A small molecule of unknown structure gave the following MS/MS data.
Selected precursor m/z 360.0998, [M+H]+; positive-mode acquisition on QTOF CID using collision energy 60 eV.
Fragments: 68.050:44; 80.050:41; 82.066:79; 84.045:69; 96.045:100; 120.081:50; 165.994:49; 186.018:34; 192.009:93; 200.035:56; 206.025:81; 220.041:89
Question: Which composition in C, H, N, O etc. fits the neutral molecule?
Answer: C15H16F3N3O2S
Question: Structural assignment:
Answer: c1(C)nc(C)oc1C(=O)N1CCC(c2nc(C(F)(F)F)cs2)CC1
Question: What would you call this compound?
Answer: 1-(2,4-dimethyl-1,3-oxazole-5-carbonyl)-4-[4-(trifluoromethyl)-1,3-thiazol-2-yl]piperidine
